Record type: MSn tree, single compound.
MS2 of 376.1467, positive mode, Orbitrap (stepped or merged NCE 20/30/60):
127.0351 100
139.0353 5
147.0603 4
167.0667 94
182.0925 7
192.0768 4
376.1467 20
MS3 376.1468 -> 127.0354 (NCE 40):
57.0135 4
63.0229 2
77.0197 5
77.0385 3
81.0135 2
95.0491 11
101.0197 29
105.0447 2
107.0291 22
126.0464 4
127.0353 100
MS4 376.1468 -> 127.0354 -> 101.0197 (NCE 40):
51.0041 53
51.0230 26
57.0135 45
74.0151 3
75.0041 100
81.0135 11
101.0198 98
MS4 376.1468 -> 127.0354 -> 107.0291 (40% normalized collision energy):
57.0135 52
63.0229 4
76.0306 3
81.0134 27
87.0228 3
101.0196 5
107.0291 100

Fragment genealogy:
C19H20F2N3O3+ -(C12H15N3O3)-> C7H5F2+ -(C2H2)-> C5H3F2+
C19H20F2N3O3+ -(C12H15N3O3)-> C7H5F2+ -(FH)-> C7H4F+
adduct: [M+H]+
formula: C19H19F2N3O3
smiles: O=C(NCc1nc2c(c(=O)[nH]1)COCC2)C1(c2c(F)cccc2F)CCC1
